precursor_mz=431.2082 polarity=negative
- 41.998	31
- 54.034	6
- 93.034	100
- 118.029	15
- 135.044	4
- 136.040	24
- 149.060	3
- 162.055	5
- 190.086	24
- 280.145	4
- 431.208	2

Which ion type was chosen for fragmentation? [M-H]-. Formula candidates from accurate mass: C19H29N8O2P (+0.9 ppm), C25H28N4O3 (-1.5 ppm), C19H34Cl2N6O (-3.8 ppm); 63 CHNOPSFCl formulas within 5 ppm. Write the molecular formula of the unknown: C25H28N4O3. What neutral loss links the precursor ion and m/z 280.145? C8H9NO2. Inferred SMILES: COc1ccccc1C(=O)NC1CCN(C(=O)c2cc(-c3ccc(C)cc3C)n[nH]2)CC1. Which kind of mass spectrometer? Orbitrap ID-X. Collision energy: NCE 60.
